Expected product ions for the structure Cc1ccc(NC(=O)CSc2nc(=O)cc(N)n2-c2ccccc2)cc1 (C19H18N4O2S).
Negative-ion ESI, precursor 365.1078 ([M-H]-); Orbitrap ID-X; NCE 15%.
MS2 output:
Mass|rel. int.
65.9979|1000
117.0452|416
180.0480|162
184.0507|105
247.0538|41
291.1243|33
